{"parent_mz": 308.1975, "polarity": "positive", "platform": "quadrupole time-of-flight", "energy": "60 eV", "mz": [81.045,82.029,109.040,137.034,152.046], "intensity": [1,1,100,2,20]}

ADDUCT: [M+H]+
FORMULA: C16H25N3O3
GROUPS: carboxylic acid; amide; pyrazole
SMILES: CC(C)CCC1CCCC1NC(=O)c1cc(C(=O)O)nn1C
